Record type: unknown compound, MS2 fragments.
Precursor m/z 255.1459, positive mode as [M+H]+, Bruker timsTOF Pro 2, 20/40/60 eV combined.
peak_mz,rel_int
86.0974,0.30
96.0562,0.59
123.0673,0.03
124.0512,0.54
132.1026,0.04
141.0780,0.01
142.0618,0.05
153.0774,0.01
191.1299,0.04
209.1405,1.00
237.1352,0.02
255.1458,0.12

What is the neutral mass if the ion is [M+H]+? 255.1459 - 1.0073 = 254.1386 Da.
10 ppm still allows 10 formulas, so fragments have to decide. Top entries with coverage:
C8H19FN4O4 -1.6 ppm, 77%
C11H18N4O3 +2.9 ppm, 100%
C9H23N2O4P -3.6 ppm, 100%
C10H23ClN2O3 -4.3 ppm, 75%
C9H15FN8 -6.9 ppm, 75%
Parsimony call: C11H18N4O3 (+2.9 ppm, RDBE 5) beats C9H23N2O4P, which covers the fragments equally but needs more heteroatom kinds.
Key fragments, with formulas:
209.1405 C10H17N4O+, loss of formic acid (or H2O + CO) (CH2O2)
191.1299 C10H15N4+, loss of CH4O3
132.1026 C6H14NO2+, loss of C5H5N3O
124.0512 C5H6N3O+, loss of C6H13NO2
96.0562 C4H6N3+, loss of C7H13NO3
86.0974 C5H12N+, loss of C6H7N3O3; leucine/isoleucine immonium
Each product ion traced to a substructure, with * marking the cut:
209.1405 *C(CC(C)C)NC(=O)Cc1nc(C)n[nH]1
132.1026 *NC(CC(C)C)C(=O)O
124.0512 *C(=O)Cc1nc(C)n[nH]1
96.0562 *Cc1nc(C)n[nH]1
Identity: (2S)-4-methyl-2-[2-(3-methyl-1H-1,2,4-triazol-5-yl)acetamido]pentanoic acid, C11H18N4O3, structure Cc1n[nH]c(CC(=O)NC(CC(C)C)C(=O)O)n1.
